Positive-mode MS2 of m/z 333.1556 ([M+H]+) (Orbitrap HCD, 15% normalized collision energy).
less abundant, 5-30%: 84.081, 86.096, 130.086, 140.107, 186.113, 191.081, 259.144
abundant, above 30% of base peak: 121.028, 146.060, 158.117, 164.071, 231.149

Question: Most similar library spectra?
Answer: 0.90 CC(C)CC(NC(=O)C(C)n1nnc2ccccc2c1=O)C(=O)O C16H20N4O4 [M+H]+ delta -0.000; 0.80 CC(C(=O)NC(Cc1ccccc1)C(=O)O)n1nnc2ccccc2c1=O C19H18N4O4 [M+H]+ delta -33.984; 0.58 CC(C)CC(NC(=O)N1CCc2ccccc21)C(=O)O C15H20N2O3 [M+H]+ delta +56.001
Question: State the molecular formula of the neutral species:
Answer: C16H20N4O4
Question: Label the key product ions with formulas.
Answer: 158.117 C8H16NO2+; 121.028 C7H5O2+; 86.096 C5H12N+
Question: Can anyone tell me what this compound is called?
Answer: EiM07-17605
Question: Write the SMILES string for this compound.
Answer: c1(=O)c2ccccc2nnn1C(C)C(=O)NC(C(=O)O)C(C)CC
